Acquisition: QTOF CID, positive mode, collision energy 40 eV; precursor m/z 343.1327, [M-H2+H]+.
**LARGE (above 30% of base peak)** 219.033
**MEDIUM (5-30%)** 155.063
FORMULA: C18H21ClN4O
RDBE: 10
SMILES: c1(Cl)cccc(-n2nc(C(=O)N3CCCC4CNCC43)cc2C)c1
